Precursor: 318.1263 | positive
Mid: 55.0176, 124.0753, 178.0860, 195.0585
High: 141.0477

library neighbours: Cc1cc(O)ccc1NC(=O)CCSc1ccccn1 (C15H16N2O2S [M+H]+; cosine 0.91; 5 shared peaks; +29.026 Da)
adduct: [M+H]+
candidate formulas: C11H20ClN7S (+0.3 ppm), C13H17F2N3O4 (+1.0 ppm), C16H19N3O2S (-2.4 ppm), C10H18F3N3O5 (-2.6 ppm), C8H18ClF2N7O2 (+3.7 ppm); 24 CHNOPSFCl formulas within 5 ppm
formula: C16H19N3O2S
rdbe: 9
groups: amide, methoxy, thioether, benzene ring, pyrimidine
smiles: COc1ccccc1NC(=O)CCSc1nc(C)cc(C)n1
instrument: Orbitrap ID-X
collision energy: NCE 30
